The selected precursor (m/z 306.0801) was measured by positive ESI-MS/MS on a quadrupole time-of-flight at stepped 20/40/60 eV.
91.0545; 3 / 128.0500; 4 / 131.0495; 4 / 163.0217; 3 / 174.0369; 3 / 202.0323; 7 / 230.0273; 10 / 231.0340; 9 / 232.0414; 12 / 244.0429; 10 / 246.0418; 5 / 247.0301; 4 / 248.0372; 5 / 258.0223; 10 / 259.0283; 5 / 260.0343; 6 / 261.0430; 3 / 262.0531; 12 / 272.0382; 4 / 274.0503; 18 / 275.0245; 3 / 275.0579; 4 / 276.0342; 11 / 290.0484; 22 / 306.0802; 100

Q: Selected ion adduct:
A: [M+H]+
Q: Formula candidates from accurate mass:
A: C8H15N7O2S2 (-0.1 ppm), C13H9F2N5O2 (+1.3 ppm), C15H15NO4S (+2.1 ppm), C6H14F3N7S2 (+7.9 ppm), C8H16FNO10 (-9.8 ppm); 53 CHNOPSFCl formulas within 10 ppm
Q: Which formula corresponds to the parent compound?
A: C15H15NO4S
Q: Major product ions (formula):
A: 290.0484 C14H12NO4S+, 276.0342 C13H10NO4S+, 262.0531 C13H12NO3S+, 258.0223 C13H8NO3S+, 244.0429 C13H10NO2S+, 232.0414 C12H10NO2S+, 231.0340 C12H9NO2S+, 230.0273 C12H8NO2S+
Q: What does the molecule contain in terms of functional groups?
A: ester; methoxy; benzene ring; thiazole
Q: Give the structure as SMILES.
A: COC(=O)c1cnc(C=Cc2ccc(OC)c(OC)c2)s1
Q: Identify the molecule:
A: methyl 2-[2-(3,4-dimethoxyphenyl)ethenyl]-1,3-thiazole-5-carboxylate
